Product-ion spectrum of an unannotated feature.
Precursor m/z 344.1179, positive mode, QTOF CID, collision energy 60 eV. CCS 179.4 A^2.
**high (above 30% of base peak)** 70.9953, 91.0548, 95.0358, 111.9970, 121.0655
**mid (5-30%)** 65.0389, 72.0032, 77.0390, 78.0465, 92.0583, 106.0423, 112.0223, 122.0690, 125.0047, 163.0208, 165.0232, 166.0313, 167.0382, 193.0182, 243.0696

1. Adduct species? [M+H]+
2. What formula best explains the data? C16H17N5O2S
3. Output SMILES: COc1cccc(CN(C)C(=O)c2sc(-c3nnc[nH]3)nc2C)c1
